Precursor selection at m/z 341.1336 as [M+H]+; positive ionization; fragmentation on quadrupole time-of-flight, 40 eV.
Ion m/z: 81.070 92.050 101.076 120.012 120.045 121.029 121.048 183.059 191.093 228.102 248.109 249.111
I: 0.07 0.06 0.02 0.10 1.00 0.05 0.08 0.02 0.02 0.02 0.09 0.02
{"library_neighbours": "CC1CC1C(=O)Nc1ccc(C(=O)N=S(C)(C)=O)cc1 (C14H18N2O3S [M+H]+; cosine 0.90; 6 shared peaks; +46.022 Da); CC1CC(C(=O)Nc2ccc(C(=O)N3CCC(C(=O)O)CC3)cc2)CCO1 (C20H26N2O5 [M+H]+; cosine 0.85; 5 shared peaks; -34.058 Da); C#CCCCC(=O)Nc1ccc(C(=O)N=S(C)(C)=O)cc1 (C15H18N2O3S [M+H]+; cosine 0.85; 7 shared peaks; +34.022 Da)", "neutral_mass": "340.1257", "formula": "C16H21FN2O3S", "name": "N-[dimethyl(oxo)-lambda6-sulfanylidene]-4-(4-fluorocyclohexaneamido)benzamide", "smiles": "CS(C)(=O)=NC(=O)c1ccc(NC(=O)C2CCC(F)CC2)cc1"}
